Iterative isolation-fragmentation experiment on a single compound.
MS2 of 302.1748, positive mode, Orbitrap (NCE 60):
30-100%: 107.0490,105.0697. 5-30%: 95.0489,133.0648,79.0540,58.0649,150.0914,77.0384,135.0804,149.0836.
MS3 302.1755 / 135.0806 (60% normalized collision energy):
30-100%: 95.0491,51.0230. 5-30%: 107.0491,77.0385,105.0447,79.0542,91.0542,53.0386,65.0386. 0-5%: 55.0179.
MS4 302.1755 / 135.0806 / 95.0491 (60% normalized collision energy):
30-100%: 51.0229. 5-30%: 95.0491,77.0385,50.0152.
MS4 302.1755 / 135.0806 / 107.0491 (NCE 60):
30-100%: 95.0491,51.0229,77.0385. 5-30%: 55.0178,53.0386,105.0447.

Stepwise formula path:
C18H24NO3+, minus C9H13NO2 gives C9H11O+, minus C3H4 gives C6H7O+
C18H24NO3+, minus C9H13NO2 gives C9H11O+, minus C2H4 gives C7H7O+
What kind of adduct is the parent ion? [M+H]+. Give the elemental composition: C18H23NO3. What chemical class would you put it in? Benzene and substituted derivatives / Phenylpropanes. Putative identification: isoxsuprine. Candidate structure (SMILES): CC(COc1ccccc1)NC(C)C(O)c1ccc(O)cc1.
